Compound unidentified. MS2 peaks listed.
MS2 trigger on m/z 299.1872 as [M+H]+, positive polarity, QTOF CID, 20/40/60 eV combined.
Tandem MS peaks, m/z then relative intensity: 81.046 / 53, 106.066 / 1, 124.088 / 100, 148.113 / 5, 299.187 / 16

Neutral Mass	298.1794
Precursor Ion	C17H23N4O+
Fragments	148.113 C10H14N+; 124.088 C6H10N3+; 81.046 C4H5N2+
Formula	C17H22N4O
Smiles	N(C)(CC(=O)N1c2ccccc2CCC1C)Cc1cc[nH]n1
